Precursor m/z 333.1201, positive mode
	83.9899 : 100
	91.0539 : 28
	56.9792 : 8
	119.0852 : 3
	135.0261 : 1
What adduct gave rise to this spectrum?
[M+H]+
Neutral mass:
332.1129
Formulas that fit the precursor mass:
C16H20N4S2 (-0.3 ppm), C13H21N2O6P (-2.7 ppm), C11H20F3N2O4P (+4.7 ppm); 35 CHNOPSFCl formulas within 5 ppm
Molecular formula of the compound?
C16H20N4S2
Interpreted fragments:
91.0539 C7H7+, 56.9792 C2HS+
Q: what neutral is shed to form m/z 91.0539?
C9H14N4S2
Suggested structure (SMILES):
CCCSCc1nnc2sc(C(CC)c3ccccc3)nn12
Which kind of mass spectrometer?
Orbitrap ID-X
CE:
NCE 60%
